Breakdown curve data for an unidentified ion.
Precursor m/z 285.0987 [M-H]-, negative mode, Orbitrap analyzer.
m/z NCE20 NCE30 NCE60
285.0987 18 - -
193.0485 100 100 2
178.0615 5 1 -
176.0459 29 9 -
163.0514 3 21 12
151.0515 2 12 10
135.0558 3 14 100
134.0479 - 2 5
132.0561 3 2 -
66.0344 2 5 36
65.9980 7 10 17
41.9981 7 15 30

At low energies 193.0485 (C8H7N3O3-) dominates the spectrum; 135.0558 (C7H7N2O-) does so at high energies.
- Which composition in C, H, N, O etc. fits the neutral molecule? C14H14N4O3
- SMILES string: C(=O)(NOCc1cccnc1)c1cc(=O)[nH]c(C2CC2)n1
